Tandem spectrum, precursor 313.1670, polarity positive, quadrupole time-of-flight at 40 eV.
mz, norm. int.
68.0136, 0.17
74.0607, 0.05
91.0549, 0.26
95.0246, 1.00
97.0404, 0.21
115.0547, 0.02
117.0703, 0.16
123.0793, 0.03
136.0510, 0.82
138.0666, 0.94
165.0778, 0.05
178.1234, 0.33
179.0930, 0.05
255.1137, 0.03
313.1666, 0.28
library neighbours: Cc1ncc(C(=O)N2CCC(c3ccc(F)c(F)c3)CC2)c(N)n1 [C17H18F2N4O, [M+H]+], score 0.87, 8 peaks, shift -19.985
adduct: [M+H]+
formula: C17H20N4O2
diagnostic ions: 91.0549 = benzyl/tropylium
smiles: Cc1ncc(C(=O)N2CCOC(Cc3ccccc3)C2)c(N)n1
